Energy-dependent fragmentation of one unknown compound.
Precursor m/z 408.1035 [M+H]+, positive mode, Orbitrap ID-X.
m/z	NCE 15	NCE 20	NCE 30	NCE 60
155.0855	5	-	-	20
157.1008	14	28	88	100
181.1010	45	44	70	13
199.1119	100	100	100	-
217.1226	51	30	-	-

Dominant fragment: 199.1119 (C14H15O+) at low energy, 157.1008 (C12H13+) at high energy.
{"formula": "C20H22ClNO4S", "smiles": "C1CC(NS(=O)(=O)c2ccc(Cl)cc2)Cc2ccc(C)c(CCC(=O)O)c21", "name": "terutroban"}
